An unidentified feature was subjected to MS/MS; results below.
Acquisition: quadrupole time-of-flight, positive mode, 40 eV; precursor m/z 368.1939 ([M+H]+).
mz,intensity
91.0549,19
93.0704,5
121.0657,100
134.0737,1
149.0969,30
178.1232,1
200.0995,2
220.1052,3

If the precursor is [M+H]+, then M = 368.1939 - 1.0073 = 367.1866 Da.
Elemental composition C19H24F3N3O (-1.4 ppm, RDBE 8), picked from 47 formulas within 10 ppm.
How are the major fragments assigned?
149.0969 C10H13O+, loss of C9H12F3N3
121.0657 C8H9O+, loss of C11H16F3N3
93.0704 C7H9+, loss of C12H16F3N3O
Conclusion: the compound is COc1ccccc1CC(C)NCC1CCc2nc(C(F)(F)F)cn2C1, formula C19H24F3N3O.
